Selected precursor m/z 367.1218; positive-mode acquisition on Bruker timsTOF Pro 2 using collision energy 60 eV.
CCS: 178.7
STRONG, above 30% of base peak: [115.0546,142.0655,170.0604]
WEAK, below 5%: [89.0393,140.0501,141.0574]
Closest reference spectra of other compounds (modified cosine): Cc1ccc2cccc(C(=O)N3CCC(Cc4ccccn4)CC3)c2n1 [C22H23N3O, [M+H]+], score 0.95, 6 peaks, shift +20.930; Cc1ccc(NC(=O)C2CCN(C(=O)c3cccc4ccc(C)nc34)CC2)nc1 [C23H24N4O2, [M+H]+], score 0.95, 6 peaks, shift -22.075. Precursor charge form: [M+H]+. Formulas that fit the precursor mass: C11H22N6O4S2 (+0.4 ppm), C21H19ClN2O2 (+2.8 ppm), C13H20ClF5N2O2 (+3.2 ppm), C13H20F2N4O4S (-7.7 ppm), C14H24FN2O4PS (-9.1 ppm); 120 CHNOPSFCl formulas within 10 ppm. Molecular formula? C21H19ClN2O2. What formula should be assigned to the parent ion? C21H20ClN2O2+. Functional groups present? amide; benzene ring; pyridine; morpholine; aryl chloride. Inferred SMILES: Cc1ccc2cccc(C(=O)N3CCOC(c4cccc(Cl)c4)C3)c2n1.
